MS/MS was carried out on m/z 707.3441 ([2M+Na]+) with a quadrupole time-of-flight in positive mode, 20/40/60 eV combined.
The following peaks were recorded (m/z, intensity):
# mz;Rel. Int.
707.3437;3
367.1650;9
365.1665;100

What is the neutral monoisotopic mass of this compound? 342.1766
What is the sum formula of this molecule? C20H26N2OS
